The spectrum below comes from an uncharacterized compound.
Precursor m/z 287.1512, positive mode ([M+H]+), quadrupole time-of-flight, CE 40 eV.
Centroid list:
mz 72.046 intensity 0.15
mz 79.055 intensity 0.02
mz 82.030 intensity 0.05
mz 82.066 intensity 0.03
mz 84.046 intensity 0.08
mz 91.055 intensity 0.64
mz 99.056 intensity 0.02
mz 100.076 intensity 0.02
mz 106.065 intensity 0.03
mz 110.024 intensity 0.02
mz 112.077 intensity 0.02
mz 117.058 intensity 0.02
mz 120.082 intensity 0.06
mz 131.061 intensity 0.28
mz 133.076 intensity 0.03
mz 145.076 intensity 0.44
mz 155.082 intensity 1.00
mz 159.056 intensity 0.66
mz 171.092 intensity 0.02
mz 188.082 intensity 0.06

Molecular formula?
C15H18N4O2
2D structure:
CCNC(=O)C1CN(c2nc(-c3ccc(C)cc3)no2)C1
